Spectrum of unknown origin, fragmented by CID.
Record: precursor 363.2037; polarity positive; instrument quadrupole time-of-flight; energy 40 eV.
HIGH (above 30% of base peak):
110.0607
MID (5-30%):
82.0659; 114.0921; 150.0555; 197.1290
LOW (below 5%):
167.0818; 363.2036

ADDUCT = [M+H]+
PRECURSOR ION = C18H27N4O4+
FORMULA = C18H26N4O4
RDBE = 8
GROUPS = amide; lactam; methoxy; tertiary amine; pyridine; morpholine
SMILES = COc1nc(C)ccc1C(=O)NC1CC(=O)N(CCN2CCOCC2)C1
